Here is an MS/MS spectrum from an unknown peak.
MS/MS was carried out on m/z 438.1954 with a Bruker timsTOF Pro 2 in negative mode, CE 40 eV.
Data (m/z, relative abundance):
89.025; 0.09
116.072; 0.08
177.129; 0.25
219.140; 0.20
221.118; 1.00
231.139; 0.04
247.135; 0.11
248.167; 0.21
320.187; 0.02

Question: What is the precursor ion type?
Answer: [M-H]-
Question: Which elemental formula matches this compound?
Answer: C22H33NO6S
Question: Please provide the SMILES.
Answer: O(C(=O)c1cc(C(C)C)cc(C(C)C)c1O)C(C)C(=O)N(CC)C1CCS(=O)(=O)C1
Question: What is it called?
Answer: 1-[(1,1-dioxo-1lambda6-thiolan-3-yl)(ethyl)carbamoyl]ethyl 2-hydroxy-3,5-bis(propan-2-yl)benzoate
